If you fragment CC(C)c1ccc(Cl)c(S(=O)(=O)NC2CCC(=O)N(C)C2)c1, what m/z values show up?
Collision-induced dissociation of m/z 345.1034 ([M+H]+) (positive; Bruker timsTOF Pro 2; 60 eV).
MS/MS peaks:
x = { 84.0820, 91.0550, 98.9998, 112.0763, 115.0551, 117.0706, 125.0164, 138.0233 };
height = { 30, 49, 10, 18, 100, 65, 78, 8 };
CCS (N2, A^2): 181.4
